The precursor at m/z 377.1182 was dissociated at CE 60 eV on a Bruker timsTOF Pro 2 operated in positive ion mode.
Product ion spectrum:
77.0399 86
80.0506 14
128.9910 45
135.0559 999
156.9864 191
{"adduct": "[M+H]+", "neutral_mass": "376.1102", "precursor_ion": "C18H19ClFN4O2+", "fragments": "156.9864 C7H3ClFO+, 128.9910 C6H3ClF+", "formula": "C18H18ClFN4O2", "rdbe": "11", "groups": "amide, benzene ring, piperazine, pyrazole, aryl fluoride, aryl chloride", "smiles": "O=C(c1n[nH]c2c1CCC2)N1CCN(C(=O)c2c(F)cccc2Cl)CC1"}
